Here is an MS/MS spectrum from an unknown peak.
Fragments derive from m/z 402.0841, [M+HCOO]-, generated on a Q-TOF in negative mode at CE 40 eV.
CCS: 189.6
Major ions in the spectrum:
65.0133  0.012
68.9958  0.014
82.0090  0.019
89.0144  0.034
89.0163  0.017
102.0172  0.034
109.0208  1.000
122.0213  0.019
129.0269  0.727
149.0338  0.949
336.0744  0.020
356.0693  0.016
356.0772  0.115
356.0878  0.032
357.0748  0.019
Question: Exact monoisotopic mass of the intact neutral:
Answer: 357.0856
Question: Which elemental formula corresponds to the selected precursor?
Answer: C17H16ClF3N3O3-
Question: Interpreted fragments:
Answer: 149.0338 C5H4F3N2-, 129.0269 C5H3F2N2-, 109.0208 C5H2FN2-
Question: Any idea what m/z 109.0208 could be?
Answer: C5H2FN2-
Question: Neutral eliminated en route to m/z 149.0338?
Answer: C12H12ClNO3
Question: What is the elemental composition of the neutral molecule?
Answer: C16H15ClF3N3O
Question: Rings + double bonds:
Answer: 9
Question: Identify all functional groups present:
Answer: amide, benzene ring, pyrazole, trifluoromethyl, aryl chloride
Question: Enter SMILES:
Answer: O=C(NCC1(c2cccc(Cl)c2)CC1)c1cnn(CC(F)(F)F)c1
